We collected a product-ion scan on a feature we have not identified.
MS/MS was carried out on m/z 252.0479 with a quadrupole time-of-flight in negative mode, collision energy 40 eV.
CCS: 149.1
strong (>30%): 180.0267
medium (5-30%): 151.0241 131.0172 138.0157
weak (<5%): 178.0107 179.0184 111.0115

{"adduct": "[M-H]-", "formula": "C12H9F2NO3", "smiles": "CCOC(=O)c1cnc2c(F)c(F)ccc2c1O", "name": "ethyl 7,8-difluoro-4-hydroxyquinoline-3-carboxylate"}
